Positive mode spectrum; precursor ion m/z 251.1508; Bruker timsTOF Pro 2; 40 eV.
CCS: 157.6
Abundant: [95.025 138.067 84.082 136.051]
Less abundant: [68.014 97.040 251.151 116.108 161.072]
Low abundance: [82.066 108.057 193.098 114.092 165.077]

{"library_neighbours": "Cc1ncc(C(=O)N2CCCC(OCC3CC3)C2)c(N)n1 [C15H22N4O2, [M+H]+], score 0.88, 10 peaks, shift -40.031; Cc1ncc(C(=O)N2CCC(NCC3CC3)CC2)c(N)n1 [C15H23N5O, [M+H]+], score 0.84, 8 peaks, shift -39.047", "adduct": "[M+H]+", "neutral_mass": "250.1430", "formula": "C12H18N4O2", "precursor_ion": "C12H19N4O2+", "fragments": "161.072 C9H9N2O+, 138.067 C6H8N3O+, 136.051 C6H6N3O+, 116.108 C6H14NO+, 84.082 C5H10N+, 82.066 C5H8N+, 68.014 C3H2NO+", "smiles": "COC1CCCN(C(=O)c2cnc(C)nc2N)C1"}
